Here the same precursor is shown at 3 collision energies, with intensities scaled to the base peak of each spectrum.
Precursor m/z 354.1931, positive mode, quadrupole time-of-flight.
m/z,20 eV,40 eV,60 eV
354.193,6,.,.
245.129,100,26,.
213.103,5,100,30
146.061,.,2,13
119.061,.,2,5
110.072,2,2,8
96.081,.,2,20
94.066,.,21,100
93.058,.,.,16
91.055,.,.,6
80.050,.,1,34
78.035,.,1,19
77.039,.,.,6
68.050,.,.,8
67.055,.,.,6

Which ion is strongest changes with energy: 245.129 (C14H17N2O2+) at the low end, 94.066 (C6H8N+) at the high end.
Question: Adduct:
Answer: [M+H]+
Question: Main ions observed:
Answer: 245.129 C14H17N2O2+, 213.103 C13H13N2O+, 146.061 C9H8NO+, 96.081 C6H10N+, 94.066 C6H8N+, 93.058 C6H7N+, 80.050 C5H6N+, 78.035 C5H4N+
Question: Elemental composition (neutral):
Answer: C19H23N5O2
Question: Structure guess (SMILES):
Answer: N#Cc1ccccc1OCCN1CC(OC)CC1c1nnc2n1CCC2
